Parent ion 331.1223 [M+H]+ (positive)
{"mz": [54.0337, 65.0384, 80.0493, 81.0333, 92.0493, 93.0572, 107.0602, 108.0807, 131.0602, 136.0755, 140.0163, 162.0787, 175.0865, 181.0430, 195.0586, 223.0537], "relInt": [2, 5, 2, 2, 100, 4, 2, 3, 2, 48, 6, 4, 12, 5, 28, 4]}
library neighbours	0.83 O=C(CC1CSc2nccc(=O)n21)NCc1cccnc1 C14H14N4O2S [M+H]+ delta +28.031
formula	C16H18N4O2S
smiles	c1(CNC(=O)CC2CSc3nc(CC)cc(=O)n32)ccncc1
instrument	Orbitrap ID-X
collision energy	NCE 60%
